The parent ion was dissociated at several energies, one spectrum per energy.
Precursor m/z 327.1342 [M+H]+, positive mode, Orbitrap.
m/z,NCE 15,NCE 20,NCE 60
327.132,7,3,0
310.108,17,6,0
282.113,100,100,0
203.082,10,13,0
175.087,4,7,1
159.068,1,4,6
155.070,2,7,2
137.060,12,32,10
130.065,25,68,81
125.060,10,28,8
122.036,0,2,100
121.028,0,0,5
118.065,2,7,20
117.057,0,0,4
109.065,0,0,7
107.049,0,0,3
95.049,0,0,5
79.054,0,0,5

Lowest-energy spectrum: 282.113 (C17H16NO3+) on top. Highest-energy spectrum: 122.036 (C7H6O2+) on top.
1. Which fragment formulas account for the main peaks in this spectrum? 310.108 C18H16NO4+, 282.113 C17H16NO3+, 203.082 C11H11N2O2+, 137.060 C8H9O2+, 130.065 C9H8N+, 125.060 C7H9O2+, 122.036 C7H6O2+, 118.065 C8H8N+
2. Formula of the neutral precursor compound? C18H18N2O4
3. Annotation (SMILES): COc1ccccc1OCC(=O)N1c2ccccc2CC1C(N)=O
